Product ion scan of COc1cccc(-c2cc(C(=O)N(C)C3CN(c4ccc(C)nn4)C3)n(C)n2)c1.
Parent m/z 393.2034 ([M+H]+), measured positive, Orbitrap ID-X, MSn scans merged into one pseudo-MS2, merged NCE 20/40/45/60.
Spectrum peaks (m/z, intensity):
m/z 42.0338, RelativeIntensity 0.04, label C2H4N+; m/z 53.0385, RelativeIntensity 0.05, label C4H5+; m/z 66.0337, RelativeIntensity 0.09, label C4H4N+; m/z 80.0493, RelativeIntensity 0.05, label C5H6N+; m/z 93.0446, RelativeIntensity 0.07, label C5H5N2+; m/z 94.0650, RelativeIntensity 0.03; m/z 95.0602, RelativeIntensity 0.03, label C5H7N2+; m/z 107.0602, RelativeIntensity 0.04, label C6H7N2+; m/z 119.0490, RelativeIntensity 0.04; m/z 121.0759, RelativeIntensity 0.06, label C7H9N2+; m/z 122.0711, RelativeIntensity 0.03, label C6H8N3+; m/z 146.0599, RelativeIntensity 0.13; m/z 148.0867, RelativeIntensity 1.00, label C8H10N3+; m/z 215.0815, RelativeIntensity 0.15, label C12H11N2O2+; m/z 228.1132, RelativeIntensity 0.04, label C13H14N3O+; m/z 393.2028, RelativeIntensity 0.46, label C21H25N6O2+
